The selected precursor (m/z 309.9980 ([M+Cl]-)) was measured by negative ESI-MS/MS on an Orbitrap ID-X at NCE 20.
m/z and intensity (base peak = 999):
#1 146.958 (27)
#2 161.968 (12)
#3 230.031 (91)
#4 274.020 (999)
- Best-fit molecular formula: C10H13NO4S2
- Which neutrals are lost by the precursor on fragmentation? ClH (hydrogen chloride) to 274.020
- Unsaturation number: 5
- What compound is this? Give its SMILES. O=C(O)C1CCN(S(=O)(=O)c2cccs2)CC1
